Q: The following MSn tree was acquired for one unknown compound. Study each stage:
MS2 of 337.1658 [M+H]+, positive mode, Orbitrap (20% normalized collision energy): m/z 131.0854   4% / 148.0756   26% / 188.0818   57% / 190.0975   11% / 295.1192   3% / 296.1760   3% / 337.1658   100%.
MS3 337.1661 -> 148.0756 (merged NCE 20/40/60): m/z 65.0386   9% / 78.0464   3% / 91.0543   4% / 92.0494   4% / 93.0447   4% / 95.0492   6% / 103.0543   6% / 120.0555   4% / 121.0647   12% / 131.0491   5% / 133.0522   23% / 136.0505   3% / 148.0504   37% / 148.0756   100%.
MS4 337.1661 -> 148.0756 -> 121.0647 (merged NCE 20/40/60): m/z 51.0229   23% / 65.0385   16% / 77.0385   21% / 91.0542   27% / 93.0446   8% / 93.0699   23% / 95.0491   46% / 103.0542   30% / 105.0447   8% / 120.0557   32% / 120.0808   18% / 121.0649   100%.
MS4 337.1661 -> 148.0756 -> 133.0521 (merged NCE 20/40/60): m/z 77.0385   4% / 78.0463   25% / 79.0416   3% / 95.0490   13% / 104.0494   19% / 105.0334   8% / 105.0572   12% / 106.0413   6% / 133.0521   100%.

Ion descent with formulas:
C19H21N4O2+ -(C10H11N3O)-> C9H10NO+ -(CHN)-> C8H9O+
C19H21N4O2+ -(C10H11N3O)-> C9H10NO+ -(CH3)-> C8H7NO+
1. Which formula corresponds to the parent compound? C19H20N4O2
2. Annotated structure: CC(C)n1ncc2cc(C(=O)N3CCc4ccc(O)cc4C3)cnc21
